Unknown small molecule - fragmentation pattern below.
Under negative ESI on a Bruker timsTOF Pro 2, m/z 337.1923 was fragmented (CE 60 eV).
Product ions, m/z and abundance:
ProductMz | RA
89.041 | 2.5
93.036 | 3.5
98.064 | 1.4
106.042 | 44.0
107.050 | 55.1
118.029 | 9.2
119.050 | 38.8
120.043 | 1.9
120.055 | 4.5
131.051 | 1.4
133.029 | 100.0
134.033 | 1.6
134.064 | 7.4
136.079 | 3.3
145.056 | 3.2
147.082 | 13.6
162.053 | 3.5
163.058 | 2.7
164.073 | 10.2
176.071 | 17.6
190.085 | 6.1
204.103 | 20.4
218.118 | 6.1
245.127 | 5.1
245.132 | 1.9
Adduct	[M-H]-
Neutral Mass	338.1994
Fragments	204.103 C12H14NO2-; 176.071 C10H10NO2-; 164.073 C9H10NO2-; 147.082 C10H11O-; 133.029 C8H5O2-; 119.050 C8H7O-; 107.050 C7H7O-; 106.042 C7H6O-
Formula	C21H26N2O2
Rdbe	10
Groups	amide; phenol; tertiary amine; benzene ring; pyrrolidine
Smiles	CN(CC1CCN(Cc2ccccc2)C1)C(=O)Cc1cccc(O)c1
